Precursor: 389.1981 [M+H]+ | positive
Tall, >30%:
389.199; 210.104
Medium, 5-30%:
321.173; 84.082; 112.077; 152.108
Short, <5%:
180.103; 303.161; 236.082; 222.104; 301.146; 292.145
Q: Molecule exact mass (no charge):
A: 388.1899
Q: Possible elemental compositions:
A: C23H24N4O2 (+2.3 ppm), C20H28ClF3N2 (+3.9 ppm), C19H30ClFN2O3 (-5.3 ppm), C19H20N10 (+9.2 ppm); 88 CHNOPSFCl formulas within 10 ppm
Q: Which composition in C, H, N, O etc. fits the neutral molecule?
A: C23H24N4O2
Q: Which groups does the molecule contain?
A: amide, benzene ring, piperidine, imidazole
Q: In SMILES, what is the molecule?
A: O=C(Nc1cccc(-c2nc3ccccc3[nH]2)c1)C1CCCN(C(=O)C2CC2)C1
Q: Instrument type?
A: Bruker timsTOF Pro 2
Q: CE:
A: 20/40/60 eV combined
Q: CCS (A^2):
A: 192.0
